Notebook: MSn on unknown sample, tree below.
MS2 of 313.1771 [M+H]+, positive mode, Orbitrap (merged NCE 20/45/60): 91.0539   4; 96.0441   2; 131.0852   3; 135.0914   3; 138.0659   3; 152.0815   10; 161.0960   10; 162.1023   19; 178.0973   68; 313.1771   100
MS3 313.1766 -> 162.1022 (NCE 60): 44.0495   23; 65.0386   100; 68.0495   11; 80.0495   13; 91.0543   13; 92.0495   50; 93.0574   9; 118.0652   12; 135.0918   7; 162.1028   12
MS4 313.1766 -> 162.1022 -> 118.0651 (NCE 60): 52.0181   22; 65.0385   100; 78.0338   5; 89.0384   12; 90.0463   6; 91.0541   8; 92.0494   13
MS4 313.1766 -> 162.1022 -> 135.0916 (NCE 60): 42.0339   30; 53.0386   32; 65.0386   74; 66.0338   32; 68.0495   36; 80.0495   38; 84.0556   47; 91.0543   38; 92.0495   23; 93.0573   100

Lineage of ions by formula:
C16H21N6O+ -(C7H9N3O)-> C9H12N3+ -(CH4N2)-> C8H8N+
C16H21N6O+ -(C7H9N3O)-> C9H12N3+ -(CHN)-> C8H11N2+
FORMULA	C16H20N6O
SMILES	COc1ccnc(N2CCN(c3cc(C4CC4)ncn3)CC2)n1
